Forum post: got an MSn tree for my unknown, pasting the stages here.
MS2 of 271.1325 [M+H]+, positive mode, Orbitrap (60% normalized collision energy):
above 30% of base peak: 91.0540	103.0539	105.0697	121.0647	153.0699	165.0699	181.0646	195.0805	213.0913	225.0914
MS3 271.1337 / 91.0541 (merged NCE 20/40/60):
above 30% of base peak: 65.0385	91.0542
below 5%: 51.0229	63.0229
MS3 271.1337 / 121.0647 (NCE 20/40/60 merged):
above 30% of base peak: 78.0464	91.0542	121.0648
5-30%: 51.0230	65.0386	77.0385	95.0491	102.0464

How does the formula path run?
C17H19O3+, minus C10H12O3 gives C7H7+
C17H19O3+, minus C9H10O2 gives C8H9O+
1. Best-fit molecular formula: C17H18O3
2. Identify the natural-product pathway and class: Shikimates and Phenylpropanoids; Stilbenoids; Monomeric stilbenes
3. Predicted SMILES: COc1ccc(C=Cc2cc(OC)cc(OC)c2)cc1
